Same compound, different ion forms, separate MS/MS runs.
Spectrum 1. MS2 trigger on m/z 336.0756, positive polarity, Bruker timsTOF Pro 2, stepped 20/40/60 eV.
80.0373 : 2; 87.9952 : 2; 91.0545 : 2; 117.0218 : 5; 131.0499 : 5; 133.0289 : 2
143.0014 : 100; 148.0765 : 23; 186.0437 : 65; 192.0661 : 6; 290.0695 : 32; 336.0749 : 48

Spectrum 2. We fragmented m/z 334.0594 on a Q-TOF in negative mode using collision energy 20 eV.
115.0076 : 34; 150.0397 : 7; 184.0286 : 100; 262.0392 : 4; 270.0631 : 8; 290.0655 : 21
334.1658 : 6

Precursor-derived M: 335.0683 from 336.0756 as [M+H]+, 335.0667 from 334.0594 as [M-H]-.
Question: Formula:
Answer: C15H14ClN3O4
Question: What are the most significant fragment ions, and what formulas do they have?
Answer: from the [M+H]+ precursor, 290.0695 C14H13ClN3O2+, 192.0661 C10H10NO3+, 186.0437 C7H9ClN3O+, 148.0765 C9H10NO+, 143.0014 C5H4ClN2O+
Question: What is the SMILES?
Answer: Cn1ncc(Cl)c1C(=O)N1CCOc2ccccc2C1C(=O)O
